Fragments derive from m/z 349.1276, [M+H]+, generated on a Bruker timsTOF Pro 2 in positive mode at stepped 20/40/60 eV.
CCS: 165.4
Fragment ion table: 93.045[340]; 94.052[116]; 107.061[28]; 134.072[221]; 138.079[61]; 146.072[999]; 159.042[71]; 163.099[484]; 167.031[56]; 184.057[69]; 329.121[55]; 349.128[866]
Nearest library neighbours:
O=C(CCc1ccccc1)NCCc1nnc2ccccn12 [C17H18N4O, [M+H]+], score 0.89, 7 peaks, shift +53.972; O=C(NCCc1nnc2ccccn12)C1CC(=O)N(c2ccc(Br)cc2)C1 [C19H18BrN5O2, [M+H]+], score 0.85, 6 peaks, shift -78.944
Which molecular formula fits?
C17H15F3N4O
Product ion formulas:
329.121 C17H15F2N4O+; 184.057 C9H8F2NO+; 167.031 C9H5F2O+; 159.042 C8H6F3+; 134.072 C7H8N3+
rdbe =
11
Molecular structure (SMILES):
O=C(Cc1cccc(C(F)(F)F)c1)NCCc1nnc2ccccn12
